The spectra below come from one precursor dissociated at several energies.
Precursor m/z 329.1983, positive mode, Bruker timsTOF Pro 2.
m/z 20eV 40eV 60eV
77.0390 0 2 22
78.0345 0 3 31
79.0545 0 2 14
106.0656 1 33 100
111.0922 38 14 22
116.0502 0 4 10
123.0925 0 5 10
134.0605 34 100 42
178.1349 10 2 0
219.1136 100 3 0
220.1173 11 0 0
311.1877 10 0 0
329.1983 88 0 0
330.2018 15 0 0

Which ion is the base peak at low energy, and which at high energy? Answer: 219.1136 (C12H15N2O2+) and 106.0656 (C7H8N+), respectively.
Which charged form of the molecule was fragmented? [M+H]+
For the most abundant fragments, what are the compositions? 219.1136 C12H15N2O2+; 134.0605 C8H8NO+; 123.0925 C7H11N2+; 111.0922 C6H11N2+; 106.0656 C7H8N+; 78.0345 C5H4N+; 77.0390 C6H5+
Which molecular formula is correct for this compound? C18H24N4O2
Structure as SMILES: CCc1cnccc1C(=O)NC1CCOC1c1c(C)nn(C)c1C
